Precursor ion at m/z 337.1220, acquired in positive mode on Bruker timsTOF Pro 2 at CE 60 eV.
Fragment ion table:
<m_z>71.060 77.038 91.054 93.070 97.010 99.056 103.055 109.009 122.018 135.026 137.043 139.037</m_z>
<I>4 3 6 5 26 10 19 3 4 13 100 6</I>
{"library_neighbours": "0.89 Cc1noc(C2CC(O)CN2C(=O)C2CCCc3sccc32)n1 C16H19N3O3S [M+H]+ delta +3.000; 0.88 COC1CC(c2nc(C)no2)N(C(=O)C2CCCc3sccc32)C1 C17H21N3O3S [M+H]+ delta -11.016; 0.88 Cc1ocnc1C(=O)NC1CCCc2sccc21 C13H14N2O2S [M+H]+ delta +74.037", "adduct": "[M+H]+", "candidate_formulas": "C14H14F2N6O2 (+0.3 ppm), C16H20N2O4S (+1.0 ppm), C9H15ClF2N10 (+2.8 ppm), C10H21N6O3PS (+4.1 ppm), C19H22ClFS (+9.7 ppm); 75 CHNOPSFCl formulas within 10 ppm", "formula": "C16H20N2O4S", "fragments": "137.043 C8H9S+; 135.026 C8H7S+; 97.010 C5H5S+", "smiles": "C1(C(=O)N2CCNC(=O)C2CC(=O)OC)CCCc2sccc21"}
